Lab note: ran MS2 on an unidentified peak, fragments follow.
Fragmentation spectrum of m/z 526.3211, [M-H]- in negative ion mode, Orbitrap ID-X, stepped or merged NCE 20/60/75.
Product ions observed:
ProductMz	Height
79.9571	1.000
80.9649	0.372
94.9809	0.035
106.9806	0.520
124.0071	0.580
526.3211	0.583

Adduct [M-H]- -> M = 526.3211 + 1.0073 = 527.3284 Da
The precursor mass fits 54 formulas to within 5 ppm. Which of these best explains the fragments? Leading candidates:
C28H49NO6S +0.6 ppm, 100%
C21H49N7O4S2 -0.7 ppm, 100%
C26H51F2NO3S2 +1.0 ppm, 100%
C25H50FNO7S -1.6 ppm, 100%
C23H50ClN5O4S +2.2 ppm, 100%
Equal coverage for C28H49NO6S and C21H49N7O4S2 in the MS/MS; the formula we report is C28H49NO6S (+0.6 ppm, RDBE 5).
Formulas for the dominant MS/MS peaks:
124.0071 C2H6NO3S-, loss of C26H42O3; taurine
106.9806 C2H3O3S-, loss of C26H45NO3
94.9809 CH3O3S-, loss of C27H45NO3
80.9649 HO3S-, loss of C28H47NO3
79.9571 O3S-, loss of C28H48NO3; SO3 radical anion
Each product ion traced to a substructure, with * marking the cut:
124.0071 *NCCS(=O)(=O)O
106.9806 *CCS(=O)(=O)O
94.9809 *CS(=O)(=O)O
80.9649 *S(=O)(=O)O
Solution: Tauro-Obeticholic acid (C28H49NO6S), SMILES CCC1C(O)C2C3CCC(C(C)CCC(=O)NCCS(=O)(=O)O)C3(C)CCC2C2(C)CCC(O)CC12.
